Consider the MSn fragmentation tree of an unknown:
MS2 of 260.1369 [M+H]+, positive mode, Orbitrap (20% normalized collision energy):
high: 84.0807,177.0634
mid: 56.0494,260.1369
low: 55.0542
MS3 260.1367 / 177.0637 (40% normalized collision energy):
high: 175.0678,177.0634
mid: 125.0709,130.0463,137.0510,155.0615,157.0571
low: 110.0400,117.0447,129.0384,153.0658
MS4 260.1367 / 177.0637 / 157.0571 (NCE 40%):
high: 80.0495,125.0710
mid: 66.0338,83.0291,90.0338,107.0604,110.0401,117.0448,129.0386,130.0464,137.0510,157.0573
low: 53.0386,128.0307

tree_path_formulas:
C12H17F3N3+, minus C5H9N gives C7H8F3N2+, minus FH gives C7H7F2N2+
Question: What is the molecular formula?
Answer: C12H16F3N3
Question: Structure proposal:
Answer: c1c(N(C)C2CCNCC2)ccnc1C(F)(F)F
